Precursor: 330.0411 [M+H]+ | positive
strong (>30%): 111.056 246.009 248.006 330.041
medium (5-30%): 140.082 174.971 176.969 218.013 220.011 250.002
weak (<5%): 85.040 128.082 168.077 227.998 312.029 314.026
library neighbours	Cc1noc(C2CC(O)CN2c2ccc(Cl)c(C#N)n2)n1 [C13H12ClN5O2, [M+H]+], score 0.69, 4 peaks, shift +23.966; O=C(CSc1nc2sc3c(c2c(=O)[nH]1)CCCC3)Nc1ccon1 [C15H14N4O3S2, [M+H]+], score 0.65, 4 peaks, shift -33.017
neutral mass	329.0334
formula	C13H13Cl2N3O3
fragments	312.029 C13H12Cl2N3O2+, 246.009 C10H10Cl2NO2+, 218.013 C9H10Cl2NO+, 174.971 C7H5Cl2O+, 168.077 C7H10N3O2+, 140.082 C6H10N3O+, 111.056 C5H7N2O+, 85.040 C3H5N2O+
groups	amide, benzene ring, aryl chloride
smiles	Cc1noc(C(C)NC(=O)COc2cc(Cl)ccc2Cl)n1
instrument	Bruker timsTOF Pro 2
collision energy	20 eV
ccs	173.7
